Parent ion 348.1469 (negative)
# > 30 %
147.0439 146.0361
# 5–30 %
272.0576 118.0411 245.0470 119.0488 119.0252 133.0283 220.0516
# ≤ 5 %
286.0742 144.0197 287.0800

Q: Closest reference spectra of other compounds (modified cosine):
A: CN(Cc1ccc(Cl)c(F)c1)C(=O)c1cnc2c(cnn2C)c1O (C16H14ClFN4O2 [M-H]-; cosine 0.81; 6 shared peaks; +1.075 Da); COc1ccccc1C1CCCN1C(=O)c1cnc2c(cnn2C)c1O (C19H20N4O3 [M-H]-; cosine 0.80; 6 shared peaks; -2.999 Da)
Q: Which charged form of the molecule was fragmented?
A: [M-H]-
Q: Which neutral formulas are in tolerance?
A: C19H19N5O2 (+0.9 ppm), C14H25FN3O4P (-7.1 ppm), C10H22F3N5O5 (-9.0 ppm); 54 CHNOPSFCl formulas within 10 ppm
Q: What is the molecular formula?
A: C19H19N5O2
Q: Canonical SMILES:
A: CC(C)N(Cc1ccc(C#N)cc1)C(=O)c1cnc2c(cnn2C)c1O
Q: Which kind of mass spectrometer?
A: Bruker timsTOF Pro 2
Q: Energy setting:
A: 60 eV
Q: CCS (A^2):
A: 187.3
